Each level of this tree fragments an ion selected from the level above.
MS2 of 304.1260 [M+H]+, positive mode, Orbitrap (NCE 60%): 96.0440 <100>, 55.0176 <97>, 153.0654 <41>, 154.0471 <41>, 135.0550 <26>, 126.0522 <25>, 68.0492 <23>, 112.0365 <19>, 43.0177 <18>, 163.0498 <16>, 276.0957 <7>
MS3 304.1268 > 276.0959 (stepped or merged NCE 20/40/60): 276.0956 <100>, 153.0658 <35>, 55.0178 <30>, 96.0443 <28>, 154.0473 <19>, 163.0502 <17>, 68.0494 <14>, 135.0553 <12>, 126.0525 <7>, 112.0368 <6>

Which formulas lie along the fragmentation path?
C13H17F3N3O2+ -(C2H4)-> C11H13F3N3O2+
Q: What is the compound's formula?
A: C13H16F3N3O2
Q: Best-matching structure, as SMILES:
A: CN(CC(F)(F)F)C(=O)Cn1cnc(C2CCC2)cc1=O
